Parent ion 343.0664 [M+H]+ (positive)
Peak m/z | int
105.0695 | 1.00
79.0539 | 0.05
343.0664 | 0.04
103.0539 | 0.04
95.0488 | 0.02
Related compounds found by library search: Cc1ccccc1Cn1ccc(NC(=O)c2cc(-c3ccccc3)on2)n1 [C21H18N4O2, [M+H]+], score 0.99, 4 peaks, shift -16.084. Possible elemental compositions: C18H15ClN2OS (-0.7 ppm), C12H19FO6S2 (-4.6 ppm), C19H10N4OS (+4.7 ppm), C11H17ClF5O2P (+4.8 ppm); 57 CHNOPSFCl formulas within 5 ppm. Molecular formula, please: C18H15ClN2OS. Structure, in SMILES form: Cc1ccccc1CSc1nccn(-c2cccc(Cl)c2)c1=O. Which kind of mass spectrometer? Orbitrap ID-X. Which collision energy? stepped or merged NCE 20/30/60.
